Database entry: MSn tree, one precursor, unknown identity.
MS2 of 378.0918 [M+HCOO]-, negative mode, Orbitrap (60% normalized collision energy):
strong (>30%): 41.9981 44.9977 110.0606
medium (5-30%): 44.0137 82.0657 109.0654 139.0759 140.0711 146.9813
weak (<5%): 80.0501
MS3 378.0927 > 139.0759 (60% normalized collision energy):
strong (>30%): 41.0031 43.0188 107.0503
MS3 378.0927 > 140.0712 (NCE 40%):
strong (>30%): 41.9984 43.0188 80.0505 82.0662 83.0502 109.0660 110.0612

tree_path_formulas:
C16H19ClF2NO5- -(C8H8ClF2NO3)-> C8H11O2-
C16H19ClF2NO5- -(C9H9ClF2O3)-> C7H10NO2-
1. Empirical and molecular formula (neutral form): C15H18ClF2NO3
2. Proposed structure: O=C(NC(CCO)C1CCOCC1)c1cc(F)c(F)cc1Cl
